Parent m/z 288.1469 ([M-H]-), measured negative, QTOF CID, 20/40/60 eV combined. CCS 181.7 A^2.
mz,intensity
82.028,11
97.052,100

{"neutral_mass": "289.1539", "candidate_formulas": "C14H19N5O2 (+1.0 ppm), C11H20FN5O3 (-2.9 ppm), C8H21F2N5O4 (-6.9 ppm), C12H18F3N5 (+9.5 ppm); 12 CHNOPSFCl formulas within 10 ppm", "formula": "C14H19N5O2", "groups": "alcohol, urea, benzene ring", "smiles": "Cn1ncnc1NC(=O)NC(CCCO)c1ccccc1"}
